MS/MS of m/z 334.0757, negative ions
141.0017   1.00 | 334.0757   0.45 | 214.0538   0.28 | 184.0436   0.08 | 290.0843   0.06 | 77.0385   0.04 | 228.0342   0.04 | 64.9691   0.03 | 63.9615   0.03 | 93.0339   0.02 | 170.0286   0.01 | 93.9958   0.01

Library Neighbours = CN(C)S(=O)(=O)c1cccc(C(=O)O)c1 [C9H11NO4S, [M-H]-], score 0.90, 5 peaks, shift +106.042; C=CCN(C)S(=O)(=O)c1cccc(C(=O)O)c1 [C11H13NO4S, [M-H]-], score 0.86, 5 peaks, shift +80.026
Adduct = [M-H]-
Formula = C16H17NO5S
Groups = carboxylic acid; methoxy; sulfonamide; benzene ring
Smiles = COc1ccccc1CN(C)S(=O)(=O)c1cccc(C(=O)O)c1
Name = 3-{[(2-methoxyphenyl)methyl](methyl)sulfamoyl}benzoic acid
Instrument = Bruker timsTOF Pro 2
Collision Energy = stepped 20/40/60 eV
Ccs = 195.3
